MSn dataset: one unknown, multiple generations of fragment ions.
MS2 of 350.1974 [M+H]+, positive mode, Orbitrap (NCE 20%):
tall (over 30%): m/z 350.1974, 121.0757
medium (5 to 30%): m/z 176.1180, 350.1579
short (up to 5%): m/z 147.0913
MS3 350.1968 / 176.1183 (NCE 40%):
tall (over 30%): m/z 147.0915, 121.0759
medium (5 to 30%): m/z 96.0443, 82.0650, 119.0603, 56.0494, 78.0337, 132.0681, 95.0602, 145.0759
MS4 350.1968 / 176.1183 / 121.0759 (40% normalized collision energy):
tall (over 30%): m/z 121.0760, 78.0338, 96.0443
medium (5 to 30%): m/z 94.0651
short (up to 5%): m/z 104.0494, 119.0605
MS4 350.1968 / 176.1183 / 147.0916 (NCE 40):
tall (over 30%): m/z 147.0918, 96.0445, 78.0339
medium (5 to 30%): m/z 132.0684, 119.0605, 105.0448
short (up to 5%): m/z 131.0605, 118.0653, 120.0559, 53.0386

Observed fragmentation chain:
C20H24N5O+, minus C10H10N2O gives C10H14N3+, minus C3H5N gives C7H9N2+
C20H24N5O+, minus C10H10N2O gives C10H14N3+, minus CH3N gives C9H11N2+
- what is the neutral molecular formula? C20H23N5O
- Inferred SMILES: O=C(CN1CCN(c2ccccn2)CC1)N1N=CCC1c1ccccc1
